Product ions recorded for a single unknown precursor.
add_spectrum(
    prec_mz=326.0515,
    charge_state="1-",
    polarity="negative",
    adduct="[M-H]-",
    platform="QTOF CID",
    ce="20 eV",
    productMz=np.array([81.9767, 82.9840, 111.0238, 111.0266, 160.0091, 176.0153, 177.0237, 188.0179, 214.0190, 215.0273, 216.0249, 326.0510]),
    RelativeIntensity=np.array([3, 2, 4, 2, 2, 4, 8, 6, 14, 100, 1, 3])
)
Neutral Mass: 327.0590
Formula: C15H10FN5OS
Rdbe: 13
Smiles: Fc1ccc(OCc2nn3c(-c4ccncc4)nnc3s2)cc1
